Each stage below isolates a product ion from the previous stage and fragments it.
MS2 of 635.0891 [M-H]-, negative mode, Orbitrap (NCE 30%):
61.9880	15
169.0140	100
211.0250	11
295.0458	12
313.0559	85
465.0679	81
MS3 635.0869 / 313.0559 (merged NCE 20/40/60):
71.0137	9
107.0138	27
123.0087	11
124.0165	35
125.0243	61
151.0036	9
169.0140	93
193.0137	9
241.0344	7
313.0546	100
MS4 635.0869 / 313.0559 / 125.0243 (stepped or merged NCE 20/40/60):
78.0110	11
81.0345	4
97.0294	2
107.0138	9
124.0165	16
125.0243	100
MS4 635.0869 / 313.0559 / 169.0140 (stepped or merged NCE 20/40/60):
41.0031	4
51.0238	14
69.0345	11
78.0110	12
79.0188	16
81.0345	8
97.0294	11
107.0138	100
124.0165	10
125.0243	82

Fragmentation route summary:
C27H23O18-, minus C14H10O9 gives C13H13O9-, minus C7H8O6 gives C6H5O3-
C27H23O18-, minus C14H10O9 gives C13H13O9-, minus C6H8O4 gives C7H5O5-
FORMULA: C27H24O18
CLASS: Tannins
SMILES: O=C(OCC1OC(OC(=O)c2cc(O)c(O)c(O)c2)C(OC(=O)c2cc(O)c(O)c(O)c2)C(O)C1O)c1cc(O)c(O)c(O)c1
NAME: 1,2,6-Trigalloylglucose
REPORTED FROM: Punica granatum, Juglans mandshurica and others
